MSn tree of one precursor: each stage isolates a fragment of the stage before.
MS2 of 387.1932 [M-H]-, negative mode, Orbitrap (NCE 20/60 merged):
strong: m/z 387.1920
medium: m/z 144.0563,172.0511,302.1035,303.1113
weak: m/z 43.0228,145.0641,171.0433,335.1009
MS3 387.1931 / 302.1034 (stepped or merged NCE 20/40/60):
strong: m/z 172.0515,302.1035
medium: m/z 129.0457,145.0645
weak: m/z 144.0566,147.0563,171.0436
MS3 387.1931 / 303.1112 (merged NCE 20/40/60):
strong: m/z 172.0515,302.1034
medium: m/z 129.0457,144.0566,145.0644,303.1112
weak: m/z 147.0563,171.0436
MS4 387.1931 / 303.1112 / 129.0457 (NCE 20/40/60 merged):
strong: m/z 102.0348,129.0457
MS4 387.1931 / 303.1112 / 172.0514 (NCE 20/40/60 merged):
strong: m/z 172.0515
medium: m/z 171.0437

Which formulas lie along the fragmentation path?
C22H23N6O-, minus C5H11N gives C17H12N5O-
C22H23N6O-, minus C5H10N gives C17H13N5O-, minus C9H8N3O gives C8H5N2-
C22H23N6O-, minus C5H10N gives C17H13N5O-, minus C8H7N2 gives C9H6N3O-
FORMULA	C22H24N6O
SMILES	CC1CCCN1Cc1nc2ccc(NC(=O)c3ccc4c(cnn4C)c3)cc2[nH]1
